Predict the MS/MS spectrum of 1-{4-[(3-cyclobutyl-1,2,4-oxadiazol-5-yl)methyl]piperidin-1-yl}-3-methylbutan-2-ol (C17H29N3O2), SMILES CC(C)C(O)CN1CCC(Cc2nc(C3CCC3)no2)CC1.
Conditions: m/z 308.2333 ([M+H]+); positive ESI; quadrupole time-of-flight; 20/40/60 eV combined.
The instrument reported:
above 30% of base peak:
308.2339 [C17H30N3O2+]
5-30%:
82.0659 [C5H8N+], 150.1281 [C10H16N+], 168.1387 [C10H18NO+], 212.1650
below 5%:
83.0498 [C5H7O+], 96.0812 [C6H10N+], 108.0812 [C7H10N+], 110.0968 [C7H12N+], 194.1548, 234.1608 [C13H20N3O+], 236.1763 [C13H22N3O+], 262.1920 [C15H24N3O+], 290.2233 [C17H28N3O+]
CCS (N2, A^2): 185.1
